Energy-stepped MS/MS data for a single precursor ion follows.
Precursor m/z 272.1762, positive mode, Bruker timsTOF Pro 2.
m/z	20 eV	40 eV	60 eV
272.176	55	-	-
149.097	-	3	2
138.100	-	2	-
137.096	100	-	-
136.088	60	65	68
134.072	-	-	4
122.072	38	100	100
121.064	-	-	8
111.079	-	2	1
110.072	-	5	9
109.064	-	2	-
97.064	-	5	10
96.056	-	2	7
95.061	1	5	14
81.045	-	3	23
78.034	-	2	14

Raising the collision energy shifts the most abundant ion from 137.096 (C9H13O+) to 122.072 (C6H8N3+).
{"adduct": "[M+H]+", "fragments": "137.096 C9H13O+, 136.088 C7H10N3+, 122.072 C6H8N3+, 81.045 C4H5N2+", "formula": "C16H21N3O", "smiles": "Cc1ccc(C)c(OCc2nnc(C)n2C2CC2)c1C"}
